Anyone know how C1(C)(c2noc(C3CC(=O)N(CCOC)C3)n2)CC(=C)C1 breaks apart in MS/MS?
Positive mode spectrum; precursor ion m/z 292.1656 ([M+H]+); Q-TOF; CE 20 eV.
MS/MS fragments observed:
{"ms2": [[292.166,100.0],[260.140,71.9],[177.103,47.2],[180.078,39.5],[110.061,24.7],[138.056,15.1],[123.093,14.7],[205.098,8.0],[142.087,7.9],[170.082,6.3],[81.071,5.7],[88.077,4.0],[112.077,3.3],[82.066,3.1],[217.098,2.8],[140.071,2.3]]}
CCS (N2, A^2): 171.6
